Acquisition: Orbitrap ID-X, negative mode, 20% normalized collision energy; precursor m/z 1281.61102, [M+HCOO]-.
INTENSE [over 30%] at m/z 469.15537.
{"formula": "C59H96O27", "fragments": "469.15537 C18H29O14-", "class": "Lipids and lipid-like molecules > Prenol lipids > Terpene glycosides", "np_class": "Terpenoids > Triterpenoids > Oleanane triterpenoids", "smiles": "CC1OC(OC2C(CO)OC(OCC3OC(OC(=O)C45CCC(C)(C)CC4C4=CCC6C7(C)CCC(OC8OCC(O)C(OC9OC(CO)C(O)C(O)C9O)C8O)C(C)(CO)C7CCC6(C)C4(C)CC5)C(O)C(O)C3O)C(O)C2O)C(O)C(O)C1O", "name": "leiyemudanoside B", "reported_from": "Akebia trifoliata, Akebia quinata"}
